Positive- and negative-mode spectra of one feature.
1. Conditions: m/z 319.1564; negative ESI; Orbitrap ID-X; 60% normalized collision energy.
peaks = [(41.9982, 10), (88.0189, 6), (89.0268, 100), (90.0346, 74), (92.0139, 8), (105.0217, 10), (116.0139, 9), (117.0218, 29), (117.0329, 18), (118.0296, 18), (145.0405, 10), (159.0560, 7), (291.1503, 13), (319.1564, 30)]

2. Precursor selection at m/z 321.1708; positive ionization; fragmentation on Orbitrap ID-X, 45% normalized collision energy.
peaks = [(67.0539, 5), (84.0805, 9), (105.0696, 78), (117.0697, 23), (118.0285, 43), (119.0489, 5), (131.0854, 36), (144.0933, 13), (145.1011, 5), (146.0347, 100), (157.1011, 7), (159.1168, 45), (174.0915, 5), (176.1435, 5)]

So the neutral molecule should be 320.1637 from 319.1564 as [M-H]-; 320.1635 from 321.1708 as [M+H]+.
{"formula": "C19H20N4O", "fragments": "from the [M+H]+ precursor, 159.1168 C12H15+, 146.0347 C7H4N3O+, 131.0854 C10H11+, 117.0697 C9H9+, 105.0696 C8H9+", "smiles": "n1[nH]nc2ccc(C(=O)N3CCC(c4ccccc4C)CC3)cc12"}
